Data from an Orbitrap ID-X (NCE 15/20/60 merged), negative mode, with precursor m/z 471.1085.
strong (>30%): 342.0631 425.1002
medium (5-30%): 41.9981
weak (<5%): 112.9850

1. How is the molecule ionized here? [M+HCOO]-
2. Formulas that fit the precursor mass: C22H15ClN8 (-1.2 ppm), C21H19ClN4O4 (+1.9 ppm), C18H21F2N4O2PS (+2.8 ppm), C10H18F4N6O8 (-4.5 ppm); 133 CHNOPSFCl formulas within 5 ppm
3. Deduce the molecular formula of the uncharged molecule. C21H19ClN4O4
4. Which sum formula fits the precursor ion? C22H20ClN4O6-
5. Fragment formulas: 425.1002 C21H18ClN4O4-; 41.9981 CNO-
6. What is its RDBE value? 14
7. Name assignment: Lenvatinib
8. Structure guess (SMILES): COc1cc2nccc(Oc3ccc(NC(=O)NC4CC4)c(Cl)c3)c2cc1C(N)=O
